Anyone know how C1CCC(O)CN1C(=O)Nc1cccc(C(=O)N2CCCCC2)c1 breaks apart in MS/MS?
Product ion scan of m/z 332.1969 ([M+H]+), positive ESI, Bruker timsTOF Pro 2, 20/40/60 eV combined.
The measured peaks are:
84.0809 65 C5H10N+
90.0342 15 C6H4N+
102.0917 54 C5H12NO+
118.0293 17 C7H4NO+
146.0242 70 C8H4NO2+
231.1132 59 C13H15N2O2+
247.1080 23 C13H15N2O3+
314.1865 6 C18H24N3O2+
332.1973 100 C18H26N3O3+
CCS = 184.5
